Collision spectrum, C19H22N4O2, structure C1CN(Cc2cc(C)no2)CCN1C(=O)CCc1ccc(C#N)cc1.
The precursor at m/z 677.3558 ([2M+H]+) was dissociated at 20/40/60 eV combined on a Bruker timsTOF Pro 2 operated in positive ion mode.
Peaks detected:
mass = [339.1816,182.1295,256.1464,99.0927];
abundance = [1.000,0.327,0.192,0.037];
ion = ["C19H23N4O2+","C9H16N3O+","C15H18N3O+","C5H11N2+"]
